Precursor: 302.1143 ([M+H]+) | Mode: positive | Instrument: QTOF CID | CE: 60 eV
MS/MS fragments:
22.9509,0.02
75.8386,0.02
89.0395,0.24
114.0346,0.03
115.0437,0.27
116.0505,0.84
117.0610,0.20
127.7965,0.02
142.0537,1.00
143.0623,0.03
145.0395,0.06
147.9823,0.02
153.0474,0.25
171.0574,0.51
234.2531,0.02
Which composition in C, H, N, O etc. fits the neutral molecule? C15H15N3O4
Q: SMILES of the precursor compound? O=C(O)C1COCCN1C(=O)c1ccn(-c2ccccc2)n1
Compound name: 4-(1-phenyl-1H-pyrazole-3-carbonyl)morpholine-3-carboxylic acid
